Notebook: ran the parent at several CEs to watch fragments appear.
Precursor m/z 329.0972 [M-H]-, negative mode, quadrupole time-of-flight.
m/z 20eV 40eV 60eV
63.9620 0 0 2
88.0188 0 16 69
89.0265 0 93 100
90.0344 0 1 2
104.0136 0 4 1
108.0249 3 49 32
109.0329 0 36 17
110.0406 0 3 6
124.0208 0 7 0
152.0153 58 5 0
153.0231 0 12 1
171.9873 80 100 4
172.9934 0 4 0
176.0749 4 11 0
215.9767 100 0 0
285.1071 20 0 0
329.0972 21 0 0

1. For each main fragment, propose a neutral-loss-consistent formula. 285.1071 C13H18FN2O2S-, 215.9767 C7H3FNO4S-, 176.0749 C7H14NO2S-, 171.9873 C6H3FNO2S-, 152.0153 C7H3FNO2-, 108.0249 C6H3FN-, 88.0188 C6H2N-
2. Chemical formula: C14H19FN2O4S
3. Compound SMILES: CN(C1CCCCC1)S(=O)(=O)Nc1ccc(F)c(C(=O)O)c1
